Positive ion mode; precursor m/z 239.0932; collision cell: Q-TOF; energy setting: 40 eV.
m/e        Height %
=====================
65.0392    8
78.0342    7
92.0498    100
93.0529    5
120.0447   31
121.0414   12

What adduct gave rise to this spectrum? [M+H]+. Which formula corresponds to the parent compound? C13H10N4O. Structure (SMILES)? Cc1ccncc1-c1nc(-c2ccccn2)no1.
